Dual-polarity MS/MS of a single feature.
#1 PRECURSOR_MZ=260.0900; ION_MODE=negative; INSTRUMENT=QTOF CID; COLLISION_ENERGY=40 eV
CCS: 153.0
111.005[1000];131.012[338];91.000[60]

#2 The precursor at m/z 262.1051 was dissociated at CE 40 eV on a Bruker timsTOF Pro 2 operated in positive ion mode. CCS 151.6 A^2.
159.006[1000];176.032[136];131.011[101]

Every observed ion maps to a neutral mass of 261.0973 from 260.0900 as [M-H]-, 261.0978 from 262.1051 as [M+H]+.
- Formula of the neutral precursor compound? C12H14F3NO2
- Fragment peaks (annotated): from the [M+H]+ precursor, 176.032 C7H5F3NO+; 159.006 C7H2F3O+; 131.011 C6H2F3+
- Structure, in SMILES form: C(O)C(C)(CC)NC(=O)c1cc(F)c(F)cc1F
